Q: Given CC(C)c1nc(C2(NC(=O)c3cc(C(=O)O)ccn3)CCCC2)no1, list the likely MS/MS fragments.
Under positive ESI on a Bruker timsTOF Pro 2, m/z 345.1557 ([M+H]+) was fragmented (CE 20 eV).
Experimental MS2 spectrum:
109.077 : 22
149.035 : 11
150.019 : 5
167.046 : 57
179.119 : 55
189.103 : 36
191.082 : 4
229.135 : 10
233.093 : 57
254.130 : 4
257.129 : 4
271.156 : 10
299.151 : 35
301.167 : 35
327.145 : 22
345.156 : 100
CCS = 192.2
